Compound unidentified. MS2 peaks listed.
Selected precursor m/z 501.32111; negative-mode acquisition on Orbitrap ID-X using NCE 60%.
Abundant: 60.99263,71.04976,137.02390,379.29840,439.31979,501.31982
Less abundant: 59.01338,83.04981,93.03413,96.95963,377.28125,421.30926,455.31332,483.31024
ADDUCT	[M-H]-
NEUTRAL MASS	502.3294
FRAGMENTS	439.31979 C29H43O3-; 421.30926 C29H41O2-; 379.29840 C27H39O-; 93.03413 C6H5O-; 71.04976 C4H7O-
DIAGNOSTIC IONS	59.01338 = acetate or sugar cross-ring ion
FORMULA	C30H46O6
RDBE	8
NP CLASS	Terpenoids > Triterpenoids > Ursane and Taraxastane triterpenoids
NAME	Ilexgenin A
SMILES	CC1CCC2(C(=O)O)CCC3(C)C(=CCC4C5(C)CCC(O)C(C)(C(=O)O)C5CCC43C)C2C1(C)O
